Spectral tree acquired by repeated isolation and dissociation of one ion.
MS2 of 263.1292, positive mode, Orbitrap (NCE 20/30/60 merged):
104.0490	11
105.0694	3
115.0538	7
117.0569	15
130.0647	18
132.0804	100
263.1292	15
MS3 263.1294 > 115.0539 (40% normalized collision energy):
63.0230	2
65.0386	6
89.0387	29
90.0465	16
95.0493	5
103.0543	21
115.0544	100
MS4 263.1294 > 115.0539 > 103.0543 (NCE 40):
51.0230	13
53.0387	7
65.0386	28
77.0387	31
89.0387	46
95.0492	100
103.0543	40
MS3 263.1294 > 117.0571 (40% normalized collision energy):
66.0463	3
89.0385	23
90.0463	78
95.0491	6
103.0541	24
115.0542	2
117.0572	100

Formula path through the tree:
C16H15N4+ -(C7H8N4)-> C9H7+ -(C)-> C8H7+
C16H15N4+ -(C8H8N3)-> C8H7N+
Question: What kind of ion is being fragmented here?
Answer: [M+H]+
Question: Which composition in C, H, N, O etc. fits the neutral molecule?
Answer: C16H14N4
Question: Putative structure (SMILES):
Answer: N#Cc1cccc(N2CCC=C(c3ccncc3)C2)n1
